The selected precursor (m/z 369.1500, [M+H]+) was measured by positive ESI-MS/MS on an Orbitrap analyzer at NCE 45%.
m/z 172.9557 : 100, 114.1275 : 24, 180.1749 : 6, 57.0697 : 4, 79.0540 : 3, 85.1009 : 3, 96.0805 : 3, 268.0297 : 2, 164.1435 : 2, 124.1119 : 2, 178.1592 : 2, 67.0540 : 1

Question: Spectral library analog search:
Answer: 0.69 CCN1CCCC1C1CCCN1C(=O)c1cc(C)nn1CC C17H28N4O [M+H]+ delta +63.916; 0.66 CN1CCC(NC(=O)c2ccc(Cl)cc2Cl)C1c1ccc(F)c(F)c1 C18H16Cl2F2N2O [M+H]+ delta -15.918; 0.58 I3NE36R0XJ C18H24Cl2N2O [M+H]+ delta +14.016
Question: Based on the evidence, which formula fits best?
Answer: C19H26Cl2N2O
Question: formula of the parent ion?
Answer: C19H27Cl2N2O+
Question: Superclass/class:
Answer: Benzene and substituted derivatives / Benzoic acids and derivatives
Question: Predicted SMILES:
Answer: CC(C)(C)CCN1CC2C(CNC(=O)c3cc(Cl)cc(Cl)c3)C2C1
